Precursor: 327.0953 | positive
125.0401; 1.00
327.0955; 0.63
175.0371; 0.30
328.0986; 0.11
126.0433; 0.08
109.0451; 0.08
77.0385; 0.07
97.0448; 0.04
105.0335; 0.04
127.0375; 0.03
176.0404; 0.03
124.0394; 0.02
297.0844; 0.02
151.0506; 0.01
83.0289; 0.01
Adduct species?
[M+H]+
Q: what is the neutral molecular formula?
C15H13F3N2O3
2D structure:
O=c1c2c(ncn1Cc1cccc(F)c1OC(F)F)CCOC2
Instrument:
Bruker timsTOF Pro 2
CE:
20/40/60 eV combined
Collision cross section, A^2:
165.7
